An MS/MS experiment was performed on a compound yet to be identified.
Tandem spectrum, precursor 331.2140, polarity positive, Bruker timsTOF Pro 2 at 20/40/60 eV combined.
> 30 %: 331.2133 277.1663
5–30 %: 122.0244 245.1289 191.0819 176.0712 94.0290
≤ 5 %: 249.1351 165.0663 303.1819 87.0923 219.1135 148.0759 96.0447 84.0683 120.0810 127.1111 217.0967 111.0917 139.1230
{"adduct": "[M+H]+", "formula": "C18H26N4O2", "smiles": "O=C(c1ccnc(OC2CCC2)c1)N1CCC(N2CCNCC2)C1", "name": "1-[1-(2-cyclobutoxypyridine-4-carbonyl)pyrrolidin-3-yl]piperazine"}
